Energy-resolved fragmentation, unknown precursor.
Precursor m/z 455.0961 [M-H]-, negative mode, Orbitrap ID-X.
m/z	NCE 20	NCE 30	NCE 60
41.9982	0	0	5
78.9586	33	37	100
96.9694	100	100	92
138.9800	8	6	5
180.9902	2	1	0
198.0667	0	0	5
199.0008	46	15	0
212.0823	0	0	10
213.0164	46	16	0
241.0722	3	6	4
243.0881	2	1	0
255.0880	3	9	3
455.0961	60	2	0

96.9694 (H2O4P-) dominates at low energy and 78.9586 (O3P-) at high energy.
Question: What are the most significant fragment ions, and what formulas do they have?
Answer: 213.0164 C5H10O7P-; 199.0008 C4H8O7P-; 96.9694 H2O4P-; 78.9586 O3P-
Question: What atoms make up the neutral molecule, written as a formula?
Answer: C17H21N4O9P
Question: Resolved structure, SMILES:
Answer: Cc1cc2nc3c(=O)[nH]c(=O)nc-3n(CC(O)C(O)C(O)COP(=O)(O)O)c2cc1C
Question: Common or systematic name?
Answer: flavin mononucleotide
Question: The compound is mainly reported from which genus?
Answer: Homo
